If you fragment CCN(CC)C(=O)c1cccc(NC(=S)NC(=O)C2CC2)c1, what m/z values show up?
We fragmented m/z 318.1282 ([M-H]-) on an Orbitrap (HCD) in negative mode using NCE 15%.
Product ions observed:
84.045   100 C4H6NO-; 318.128   23 C16H20N3O2S-; 259.145   10; 57.975   9 CNS-; 216.114   2
